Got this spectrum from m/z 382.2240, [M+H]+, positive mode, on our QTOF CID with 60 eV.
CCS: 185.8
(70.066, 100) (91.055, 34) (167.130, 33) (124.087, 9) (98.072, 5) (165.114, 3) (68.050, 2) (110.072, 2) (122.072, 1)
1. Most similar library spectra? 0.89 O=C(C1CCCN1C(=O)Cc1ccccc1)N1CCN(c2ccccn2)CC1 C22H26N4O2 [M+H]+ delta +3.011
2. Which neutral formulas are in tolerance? C21H27N5O2 (+0.7 ppm), C13H28F5N5O2 (+1.1 ppm), C16H27F4N5O (+4.1 ppm), C17H35NO6S (-4.7 ppm), C21H32FNO2S (+7.7 ppm); 36 CHNOPSFCl formulas within 10 ppm
3. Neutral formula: C21H27N5O2
4. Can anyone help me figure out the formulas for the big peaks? 167.130 C8H15N4+; 124.087 C6H10N3+; 98.072 C4H8N3+; 91.055 C7H7+; 70.066 C4H8N+
5. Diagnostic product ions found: 91.055 = benzyl/tropylium, 70.066 = pyrrolinium (proline/pyrrolidine immonium)
6. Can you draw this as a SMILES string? Cn1ccnc1N1CCN(C(=O)C2CCCN2C(=O)Cc2ccccc2)CC1
